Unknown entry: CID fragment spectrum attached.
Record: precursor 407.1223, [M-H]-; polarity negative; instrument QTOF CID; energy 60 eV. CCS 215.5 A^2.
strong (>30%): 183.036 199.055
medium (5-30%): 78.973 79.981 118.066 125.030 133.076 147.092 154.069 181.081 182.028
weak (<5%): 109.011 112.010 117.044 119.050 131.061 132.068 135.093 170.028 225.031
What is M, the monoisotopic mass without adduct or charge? 408.1290
What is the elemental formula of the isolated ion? C18H23N4O3S2-
Label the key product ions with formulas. 199.055 C8H11N2O2S-; 181.081 C9H13N2S-; 118.066 C8H8N-
What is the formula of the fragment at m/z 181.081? C9H13N2S-
Going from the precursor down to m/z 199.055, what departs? C10H12N2OS
Assigned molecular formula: C18H24N4O3S2
What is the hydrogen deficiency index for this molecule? 9
Functional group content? sulfonamide, urea, benzene ring, thiazole
Top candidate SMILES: CCC1CCc2nc(NC(=O)NCc3ccc(S(N)(=O)=O)cc3C)sc2C1
